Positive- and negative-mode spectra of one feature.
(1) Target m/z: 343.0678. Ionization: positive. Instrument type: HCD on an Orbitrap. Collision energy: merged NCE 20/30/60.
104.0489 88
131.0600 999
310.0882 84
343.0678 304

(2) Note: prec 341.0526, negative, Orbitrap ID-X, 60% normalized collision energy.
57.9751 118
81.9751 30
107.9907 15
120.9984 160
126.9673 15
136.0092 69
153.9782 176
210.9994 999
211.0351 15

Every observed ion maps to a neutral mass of 342.0605 from 343.0678 as [M+H]+, 342.0599 from 341.0526 as [M-H]-.
FORMULA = C16H14N4OS2
FRAGMENTS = from the [M-H]- precursor, 210.9994 C8H7N2OS2-; 136.0092 C6H4N2S-
SMILES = Cc1cc2c(=O)n(C)c(SCc3nc4ccccc4[nH]3)nc2s1
